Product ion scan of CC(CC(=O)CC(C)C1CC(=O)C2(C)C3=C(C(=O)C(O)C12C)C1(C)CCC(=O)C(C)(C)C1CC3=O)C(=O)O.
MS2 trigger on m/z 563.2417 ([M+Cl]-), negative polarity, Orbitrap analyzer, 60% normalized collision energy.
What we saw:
59.0131:9 189.1275:31 273.1486:7 299.1646:41 301.1437:74 343.1556:11 435.2176:100 465.2647:23 479.2073:33
